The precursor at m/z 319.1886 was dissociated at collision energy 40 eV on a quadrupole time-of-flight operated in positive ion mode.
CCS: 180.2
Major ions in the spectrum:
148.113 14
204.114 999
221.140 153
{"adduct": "[M+H]+", "formula": "C15H22N6O2", "precursor_ion": "C15H23N6O2+", "smiles": "CCc1nnc(C(C)N2CCCC(c3cc(C(N)=O)[nH]n3)C2)o1"}
